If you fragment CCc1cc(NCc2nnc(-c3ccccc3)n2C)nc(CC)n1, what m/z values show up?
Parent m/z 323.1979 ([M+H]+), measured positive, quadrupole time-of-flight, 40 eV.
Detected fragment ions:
+++ (>30%): 164.119 [C9H14N3+] | ++ (5-30%): 172.087 [C10H10N3+], 160.087 [C9H10N3+], 118.066 [C8H8N+]
